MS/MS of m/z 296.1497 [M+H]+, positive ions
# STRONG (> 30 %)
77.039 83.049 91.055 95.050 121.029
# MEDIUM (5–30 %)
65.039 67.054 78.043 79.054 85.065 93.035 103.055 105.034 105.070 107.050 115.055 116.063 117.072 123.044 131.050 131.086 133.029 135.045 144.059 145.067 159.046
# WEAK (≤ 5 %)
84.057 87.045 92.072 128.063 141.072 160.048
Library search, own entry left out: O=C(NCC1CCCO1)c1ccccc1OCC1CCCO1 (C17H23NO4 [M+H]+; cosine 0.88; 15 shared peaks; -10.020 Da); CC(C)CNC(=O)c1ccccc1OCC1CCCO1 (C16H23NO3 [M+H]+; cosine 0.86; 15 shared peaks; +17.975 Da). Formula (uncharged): C15H21NO5. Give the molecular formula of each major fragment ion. 135.045 C8H7O2+; 131.050 C9H7O+; 121.029 C7H5O2+; 107.050 C7H7O+; 95.050 C6H7O+; 91.055 C7H7+; 83.049 C5H7O+; 77.039 C6H5+. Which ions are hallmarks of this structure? 77.039 = phenyl. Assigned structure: O=C(NCC(O)CO)c1ccccc1OCC1CCCO1. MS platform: Bruker timsTOF Pro 2. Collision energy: 60 eV. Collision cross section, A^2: 166.2.
